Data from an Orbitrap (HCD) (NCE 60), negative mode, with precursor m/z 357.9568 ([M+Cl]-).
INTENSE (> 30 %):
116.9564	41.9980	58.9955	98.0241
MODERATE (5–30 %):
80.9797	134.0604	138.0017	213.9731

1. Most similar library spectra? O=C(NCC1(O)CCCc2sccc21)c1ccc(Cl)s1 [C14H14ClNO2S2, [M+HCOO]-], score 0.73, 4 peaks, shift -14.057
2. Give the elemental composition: C11H14ClNO2S3
3. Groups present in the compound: amide, alcohol, thioether, thiophene, aryl chloride
4. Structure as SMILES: O=C(NCC1(O)CSCCSC1)c1ccc(Cl)s1
